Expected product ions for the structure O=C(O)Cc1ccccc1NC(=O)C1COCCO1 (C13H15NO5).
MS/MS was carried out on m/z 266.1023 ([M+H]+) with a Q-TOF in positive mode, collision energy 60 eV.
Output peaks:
intense: m/z 77.040 [C6H5+] / 106.066 [C7H8N+] / 134.060 [C8H8NO+]
moderate: m/z 79.055 [C6H7+] / 105.034 [C7H5O+] / 116.050 [C8H6N+] / 130.065 [C9H8N+] / 133.054 [C8H7NO+] / 134.055
faint: m/z 87.047 / 104.047
